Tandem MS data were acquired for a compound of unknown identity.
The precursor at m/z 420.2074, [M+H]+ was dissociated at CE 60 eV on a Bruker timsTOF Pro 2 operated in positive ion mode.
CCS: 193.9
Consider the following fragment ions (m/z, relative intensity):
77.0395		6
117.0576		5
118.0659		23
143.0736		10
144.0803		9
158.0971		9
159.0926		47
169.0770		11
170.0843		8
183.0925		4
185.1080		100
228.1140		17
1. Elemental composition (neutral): C20H29N5O3S
2. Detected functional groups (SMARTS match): sulfonamide, urea, benzene ring, piperidine, pyrazole
3. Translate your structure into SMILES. CCS(=O)(=O)N1CCC(NC(=O)NC(C)c2cnn(-c3ccccc3)c2C)CC1
